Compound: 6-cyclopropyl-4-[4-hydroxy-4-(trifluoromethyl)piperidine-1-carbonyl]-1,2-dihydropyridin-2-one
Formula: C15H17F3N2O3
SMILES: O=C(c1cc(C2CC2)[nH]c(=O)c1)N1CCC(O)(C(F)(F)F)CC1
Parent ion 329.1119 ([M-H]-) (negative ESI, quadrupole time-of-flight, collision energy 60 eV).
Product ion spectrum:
(66.0354,7)(C4H4N-) (68.9957,56)(CF3-) (106.0655,10)(C7H8N-) (132.0437,5)(C8H6NO-) (133.0535,11)(C8H7NO-) (134.0606,90)(C8H8NO-) (147.0671,6) (159.0546,7)(C9H7N2O-) (161.0696,6) (177.0663,100)(C9H9N2O2-) (189.0669,10)(C10H9N2O2-)
